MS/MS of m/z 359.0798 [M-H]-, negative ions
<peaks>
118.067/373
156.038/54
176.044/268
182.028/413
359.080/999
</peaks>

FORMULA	C14H15F3N4O2S
PRECURSOR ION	C14H14F3N4O2S-
FRAGMENTS	182.028 C8H8NO2S-; 176.044 C6H5F3N3-; 156.038 C6H4F2N3-
NAME	4-(1-{methyl[4-(trifluoromethyl)pyrimidin-2-yl]amino}ethyl)benzene-1-sulfonamide
SMILES	CC(c1ccc(S(N)(=O)=O)cc1)N(C)c1nccc(C(F)(F)F)n1
INSTRUMENT	Bruker timsTOF Pro 2
COLLISION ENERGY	stepped 20/40/60 eV
CCS	189.4
